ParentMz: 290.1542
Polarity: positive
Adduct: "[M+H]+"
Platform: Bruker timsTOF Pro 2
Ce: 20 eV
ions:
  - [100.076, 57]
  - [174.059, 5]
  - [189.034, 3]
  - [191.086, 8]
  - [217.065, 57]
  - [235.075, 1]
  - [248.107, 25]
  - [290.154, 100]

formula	C12H23N3O3S
smiles	CC(C)N(C)C(=O)N1CCC(N2CCCS2(=O)=O)C1
